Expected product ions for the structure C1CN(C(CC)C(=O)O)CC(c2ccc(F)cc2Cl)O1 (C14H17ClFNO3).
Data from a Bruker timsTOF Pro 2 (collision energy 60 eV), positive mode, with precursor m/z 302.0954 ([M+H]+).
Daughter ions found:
over 30% at m/z 148.056 [C9H7FN+].
5 to 30% at m/z 101.039 [C8H5+]; 109.045 [C7H6F+]; 120.037 [C8H5F+]; 121.045 [C8H6F+]; 135.050 [C8H6FN+]; 136.056 [C8H7FN+]; 143.007 [C7H5ClF+]; 155.007 [C8H5ClF+]; 182.018 [C9H6ClFN+]; 184.033 [C9H8ClFN+].
up to 5% at m/z 137.064 [C8H8FN+].
Collision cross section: 166.0
